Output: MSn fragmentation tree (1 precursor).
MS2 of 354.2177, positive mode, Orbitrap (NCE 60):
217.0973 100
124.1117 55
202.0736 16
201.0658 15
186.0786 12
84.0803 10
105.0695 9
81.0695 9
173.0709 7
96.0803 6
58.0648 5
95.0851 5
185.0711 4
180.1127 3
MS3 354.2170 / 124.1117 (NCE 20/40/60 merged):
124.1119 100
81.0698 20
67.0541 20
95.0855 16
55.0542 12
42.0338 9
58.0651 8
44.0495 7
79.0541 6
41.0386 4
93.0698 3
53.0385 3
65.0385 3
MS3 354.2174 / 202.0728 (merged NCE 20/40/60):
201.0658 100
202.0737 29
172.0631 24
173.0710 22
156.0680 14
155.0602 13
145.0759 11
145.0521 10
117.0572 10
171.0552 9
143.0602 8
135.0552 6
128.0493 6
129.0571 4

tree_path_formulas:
C21H28N3O2+, minus C13H14N2O2 gives C8H14N+
C21H28N3O2+, minus C10H18N gives C11H10N2O2+
1. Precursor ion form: [M+H]+
2. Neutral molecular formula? C21H27N3O2
3. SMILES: COc1cc2nccc(N3CC(N4CC5CCCC5C4)C3)c2cc1OC
4. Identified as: 6,7-dimethoxy-4-(3-{octahydrocyclopenta[c]pyrrol-2-yl}azetidin-1-yl)quinoline
